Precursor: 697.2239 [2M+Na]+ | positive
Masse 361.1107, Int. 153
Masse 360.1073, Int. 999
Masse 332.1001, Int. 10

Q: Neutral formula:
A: C17H15N5O3
Q: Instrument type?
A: Bruker timsTOF Pro 2
Q: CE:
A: 20 eV
Q: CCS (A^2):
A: 251.7
